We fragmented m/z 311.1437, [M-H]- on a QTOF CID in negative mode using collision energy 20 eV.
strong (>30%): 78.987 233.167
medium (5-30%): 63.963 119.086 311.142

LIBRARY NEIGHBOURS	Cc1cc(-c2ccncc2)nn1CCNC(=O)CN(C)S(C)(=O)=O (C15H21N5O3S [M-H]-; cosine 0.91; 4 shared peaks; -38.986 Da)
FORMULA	C15H24N2O3S
FRAGMENTS	233.167 C14H21N2O-; 119.086 C9H11-; 78.987 CH3O2S-; 63.963 O2S-
SMILES	C(c1ccc(C)cc1C)C(C)NC(=O)CN(C)S(C)(=O)=O
